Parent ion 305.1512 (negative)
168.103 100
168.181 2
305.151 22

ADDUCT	[M-H]-
FORMULA	C16H22N2O4
SMILES	Cc1noc(C)c1CC(=O)N1C(C(=O)O)CC2CCCCC21
INSTRUMENT	Bruker timsTOF Pro 2
COLLISION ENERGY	20 eV
CCS	174.8
